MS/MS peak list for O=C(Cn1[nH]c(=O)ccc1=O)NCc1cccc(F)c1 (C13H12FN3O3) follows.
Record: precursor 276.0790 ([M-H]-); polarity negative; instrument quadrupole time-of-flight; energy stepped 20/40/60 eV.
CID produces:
m_z:95.031, rel:27 | m_z:96.010, rel:19 | m_z:97.029, rel:8 | m_z:98.025, rel:4 | m_z:109.029, rel:4 | m_z:110.013, rel:100 | m_z:124.057, rel:4 | m_z:178.067, rel:3 | m_z:179.063, rel:30 | m_z:218.073, rel:15 | m_z:276.079, rel:34
